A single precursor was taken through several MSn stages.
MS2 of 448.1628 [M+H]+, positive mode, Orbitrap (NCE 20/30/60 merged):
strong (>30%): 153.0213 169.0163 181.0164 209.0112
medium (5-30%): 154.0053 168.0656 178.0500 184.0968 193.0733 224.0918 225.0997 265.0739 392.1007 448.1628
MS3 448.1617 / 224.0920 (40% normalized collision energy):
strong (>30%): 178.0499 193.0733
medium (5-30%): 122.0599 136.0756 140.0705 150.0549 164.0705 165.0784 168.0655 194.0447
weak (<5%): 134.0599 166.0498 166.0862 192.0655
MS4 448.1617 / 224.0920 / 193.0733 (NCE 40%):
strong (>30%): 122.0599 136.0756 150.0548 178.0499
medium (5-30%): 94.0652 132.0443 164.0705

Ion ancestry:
C22H27ClN3O5+, minus C11H13ClN2O gives C11H14NO4+, minus CH3O gives C10H11NO3+
{"formula": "C22H26ClN3O5", "smiles": "COc1cc(NC(=O)Cn2c3ccc(Cl)cc3c(=O)n2C(C)(C)C)cc(OC)c1OC"}
